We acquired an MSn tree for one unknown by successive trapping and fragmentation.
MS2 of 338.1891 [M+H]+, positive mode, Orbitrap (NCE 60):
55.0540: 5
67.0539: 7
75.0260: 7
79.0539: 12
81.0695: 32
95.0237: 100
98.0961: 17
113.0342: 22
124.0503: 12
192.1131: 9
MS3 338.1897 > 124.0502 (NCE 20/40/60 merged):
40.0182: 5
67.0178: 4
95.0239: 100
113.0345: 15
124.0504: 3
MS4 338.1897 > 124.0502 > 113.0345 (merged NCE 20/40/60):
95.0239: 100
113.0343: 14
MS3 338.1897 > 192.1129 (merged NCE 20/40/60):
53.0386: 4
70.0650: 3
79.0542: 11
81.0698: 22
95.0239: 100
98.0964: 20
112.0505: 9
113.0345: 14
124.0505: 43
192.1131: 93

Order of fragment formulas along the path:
C17H28N3O2S+ -(C12H22OS)-> C5H6N3O+
C17H28N3O2S+ -(C7H14OS)-> C10H14N3O+
Question: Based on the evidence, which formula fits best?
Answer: C17H27N3O2S
Question: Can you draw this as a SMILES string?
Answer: CCSC1CCCCN(C(=O)c2ccn(C3CCOCC3)n2)C1
